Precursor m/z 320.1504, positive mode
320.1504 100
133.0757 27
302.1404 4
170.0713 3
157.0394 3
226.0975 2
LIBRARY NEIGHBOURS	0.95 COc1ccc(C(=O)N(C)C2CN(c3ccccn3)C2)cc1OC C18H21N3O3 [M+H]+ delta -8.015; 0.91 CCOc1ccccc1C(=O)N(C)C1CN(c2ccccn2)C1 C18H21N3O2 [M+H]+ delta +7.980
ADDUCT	[M+H]+
CANDIDATE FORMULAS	C18H17N5O (-0.6 ppm), C10H19ClFN9 (-1.5 ppm), C12H22ClF4N3 (-2.2 ppm), C9H23ClFN5O4 (+2.7 ppm); 17 CHNOPSFCl formulas within 5 ppm
FORMULA	C18H17N5O
FRAGMENTS	302.1404 C18H16N5+, 133.0757 C8H9N2+
NEUTRAL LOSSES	H2O (water) to 302.1404
SMILES	CN(C(=O)c1ccc2nccnc2c1)C1CN(c2ccccn2)C1
INSTRUMENT	Orbitrap ID-X
COLLISION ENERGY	NCE 20%
